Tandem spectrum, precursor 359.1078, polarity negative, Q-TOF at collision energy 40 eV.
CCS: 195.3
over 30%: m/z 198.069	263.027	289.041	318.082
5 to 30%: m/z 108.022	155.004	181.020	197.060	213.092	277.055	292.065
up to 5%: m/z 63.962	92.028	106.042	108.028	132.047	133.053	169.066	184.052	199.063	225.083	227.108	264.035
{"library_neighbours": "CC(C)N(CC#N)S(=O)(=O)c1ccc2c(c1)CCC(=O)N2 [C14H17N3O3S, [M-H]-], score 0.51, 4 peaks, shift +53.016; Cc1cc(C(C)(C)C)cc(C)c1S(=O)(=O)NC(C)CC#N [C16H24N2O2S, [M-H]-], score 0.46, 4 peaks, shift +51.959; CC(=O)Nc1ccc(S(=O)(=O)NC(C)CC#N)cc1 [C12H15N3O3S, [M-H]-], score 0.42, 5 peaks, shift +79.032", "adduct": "[M-H]-", "candidate_formulas": "C17H18FN4O2P (-0.2 ppm), C9H22FN6O4PS (+1.6 ppm), C18H20N2O4S (+1.9 ppm), C12H21N6O3PS (+4.8 ppm); 108 CHNOPSFCl formulas within 10 ppm", "formula": "C18H20N2O4S", "smiles": "c1cc(Oc2ccc(S(=O)(=O)NC(C)CC#N)cc2)ccc1OCC"}
